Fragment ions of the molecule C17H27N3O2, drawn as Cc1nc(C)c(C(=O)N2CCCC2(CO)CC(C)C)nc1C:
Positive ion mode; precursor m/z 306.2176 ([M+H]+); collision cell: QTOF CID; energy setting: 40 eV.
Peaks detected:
S (30-100%): 80.050; 121.077; 123.092
M (5-30%): 81.071; 140.144; 149.072; 306.218
W (0-5%): 84.082; 112.113; 178.098; 231.137
CCS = 177.2
